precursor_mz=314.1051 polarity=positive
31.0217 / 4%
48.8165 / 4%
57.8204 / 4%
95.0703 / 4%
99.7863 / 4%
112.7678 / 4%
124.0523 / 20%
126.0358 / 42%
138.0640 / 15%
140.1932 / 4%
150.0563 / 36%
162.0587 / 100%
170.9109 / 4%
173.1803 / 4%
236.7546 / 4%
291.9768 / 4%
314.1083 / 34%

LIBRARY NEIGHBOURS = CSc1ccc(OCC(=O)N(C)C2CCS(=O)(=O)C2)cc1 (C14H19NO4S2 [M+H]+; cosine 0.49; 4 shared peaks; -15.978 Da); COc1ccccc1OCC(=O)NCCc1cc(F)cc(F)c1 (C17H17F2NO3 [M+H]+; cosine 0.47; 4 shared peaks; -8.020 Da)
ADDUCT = [M+H]+
FORMULA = C14H19NO5S
PRECURSOR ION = C14H20NO5S+
FRAGMENTS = 162.0587 C6H12NO2S+, 150.0563 C8H8NO2+, 124.0523 C7H8O2+
SMILES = COc1ccc(OCC(=O)NCC2CCS(=O)(=O)C2)cc1
INSTRUMENT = Bruker timsTOF Pro 2
COLLISION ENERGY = 20 eV
CCS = 175.4
